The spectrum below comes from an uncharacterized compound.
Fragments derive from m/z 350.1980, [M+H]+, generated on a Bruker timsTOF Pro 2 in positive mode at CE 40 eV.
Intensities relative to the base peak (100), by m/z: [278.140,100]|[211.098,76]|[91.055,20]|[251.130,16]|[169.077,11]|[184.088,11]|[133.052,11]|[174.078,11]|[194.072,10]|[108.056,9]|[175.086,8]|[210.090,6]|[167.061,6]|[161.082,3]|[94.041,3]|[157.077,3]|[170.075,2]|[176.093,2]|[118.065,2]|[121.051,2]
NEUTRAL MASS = 349.1903
FRAGMENTS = 278.140 C16H16N5+, 211.098 C12H11N4+, 174.078 C8H8N5+, 161.082 C8H9N4+, 133.052 C6H5N4+, 91.055 C7H7+
FORMULA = C20H23N5O
RDBE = 12
GROUPS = benzene ring, morpholine
SMILES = C1OC(c2ccccc2)CN(c2nccn3c(C4CC4)nnc23)C1(C)C
